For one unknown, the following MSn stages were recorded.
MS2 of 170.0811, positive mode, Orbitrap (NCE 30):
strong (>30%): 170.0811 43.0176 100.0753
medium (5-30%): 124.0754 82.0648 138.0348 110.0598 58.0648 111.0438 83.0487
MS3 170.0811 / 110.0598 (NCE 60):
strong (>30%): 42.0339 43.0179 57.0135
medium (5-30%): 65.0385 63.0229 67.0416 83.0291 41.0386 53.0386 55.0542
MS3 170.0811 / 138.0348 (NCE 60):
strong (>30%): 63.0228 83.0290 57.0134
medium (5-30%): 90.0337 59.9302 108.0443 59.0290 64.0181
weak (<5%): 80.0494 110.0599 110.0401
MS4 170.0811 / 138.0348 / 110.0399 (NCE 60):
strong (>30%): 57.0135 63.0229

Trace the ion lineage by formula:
C8H12NO3+, minus C2H4O2 gives C6H8NO+
Q: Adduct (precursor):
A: [M+H]+
Q: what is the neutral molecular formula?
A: C8H11NO3
Q: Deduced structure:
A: Cc1noc(C)c1C(C)C(=O)O
